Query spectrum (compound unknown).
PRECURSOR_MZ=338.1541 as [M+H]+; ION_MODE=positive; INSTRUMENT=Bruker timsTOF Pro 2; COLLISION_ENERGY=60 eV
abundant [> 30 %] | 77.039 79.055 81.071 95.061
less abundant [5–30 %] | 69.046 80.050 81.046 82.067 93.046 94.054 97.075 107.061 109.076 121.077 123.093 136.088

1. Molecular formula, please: C16H23N3O3S
2. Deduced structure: CCn1cc(C2CS(=O)(=O)CCN2C(=O)C2CC2C2CC2)cn1
3. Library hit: 4-{[1,1'-bi(cyclopropane)]-2-carbonyl}-3-(1-ethyl-1H-pyrazol-4-yl)-1lambda6-thiomorpholine-1,1-dione
